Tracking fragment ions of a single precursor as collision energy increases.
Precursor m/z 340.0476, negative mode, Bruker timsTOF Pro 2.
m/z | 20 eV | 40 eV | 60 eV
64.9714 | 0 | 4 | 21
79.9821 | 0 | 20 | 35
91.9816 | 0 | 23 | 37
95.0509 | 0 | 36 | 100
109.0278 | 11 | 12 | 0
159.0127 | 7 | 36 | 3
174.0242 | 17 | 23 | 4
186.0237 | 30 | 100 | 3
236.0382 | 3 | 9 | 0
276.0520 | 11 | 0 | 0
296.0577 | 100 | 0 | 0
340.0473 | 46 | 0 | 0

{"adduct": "[M-H]-", "formula": "C12H14F3NO5S", "smiles": "Cc1cc(S(=O)(=O)N2CC(C(=O)O)C(C(F)(F)F)C2)c(C)o1"}
